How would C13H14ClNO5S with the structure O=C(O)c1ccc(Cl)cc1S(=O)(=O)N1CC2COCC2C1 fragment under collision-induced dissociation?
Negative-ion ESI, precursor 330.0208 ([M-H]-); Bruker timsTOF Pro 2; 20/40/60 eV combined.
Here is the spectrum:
{"mzs": [286.0315,256.0211,189.9733,174.9625,111.0012], "intensities": [68,4,7,100,17], "ion": ["C12H13ClNO3S-","C11H11ClNO2S-","C6H5ClNO2S-","C6H4ClO2S-","C6H4Cl-"]}
CCS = 167.3
